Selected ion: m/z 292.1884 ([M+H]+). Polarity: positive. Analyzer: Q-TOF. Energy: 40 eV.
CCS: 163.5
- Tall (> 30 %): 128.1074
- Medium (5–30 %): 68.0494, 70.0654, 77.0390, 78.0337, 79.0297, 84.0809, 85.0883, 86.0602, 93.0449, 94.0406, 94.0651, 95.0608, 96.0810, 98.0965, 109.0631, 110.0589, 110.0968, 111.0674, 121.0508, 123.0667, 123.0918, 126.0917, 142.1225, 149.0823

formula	C13H21N7O
smiles	CC1CN(CCCNc2ccc3nnnn3n2)CC(C)O1
name	N-[3-(2,6-dimethylmorpholin-4-yl)propyl]-[1,2,3,4]tetrazolo[1,5-b]pyridazin-6-amine
